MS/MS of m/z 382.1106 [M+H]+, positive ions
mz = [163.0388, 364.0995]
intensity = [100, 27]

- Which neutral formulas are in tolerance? C19H21F2NOS2 (+0.2 ppm), C21H19NO4S (-0.4 ppm), C8H16ClF4N9O2 (-4.8 ppm); 69 CHNOPSFCl formulas within 5 ppm
- Which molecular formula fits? C21H19NO4S
- Top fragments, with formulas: 364.0995 C21H18NO3S+, 163.0388 C9H7O3+
- Identify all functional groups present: amide; alcohol; benzene ring; thiophene
- Give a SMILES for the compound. O=C(NCC(O)c1ccc(-c2cccs2)cc1)c1cccc2c1OCCO2
- Which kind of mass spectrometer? Orbitrap ID-X
- Which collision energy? NCE 20
